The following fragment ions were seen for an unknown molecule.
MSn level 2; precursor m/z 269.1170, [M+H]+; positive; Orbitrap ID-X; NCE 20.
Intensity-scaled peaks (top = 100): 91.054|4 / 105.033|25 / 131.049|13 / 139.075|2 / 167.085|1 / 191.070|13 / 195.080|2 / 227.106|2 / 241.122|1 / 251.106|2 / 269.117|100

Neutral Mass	268.1099
Precursor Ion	C17H17O3+
Fragments	191.070 C11H11O3+, 131.049 C9H7O+, 105.033 C7H5O+
Neutral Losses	C6H6 (benzene) to 191.070
Diagnostic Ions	105.033 = benzoyl; 91.054 = benzyl/tropylium
Formula	C17H16O3
Rdbe	10
Groups	ketone; methoxy; benzene ring
Smiles	COc1ccc(C=CC(=O)c2ccccc2)cc1OC
Name	3,4-Dimethoxychalcone
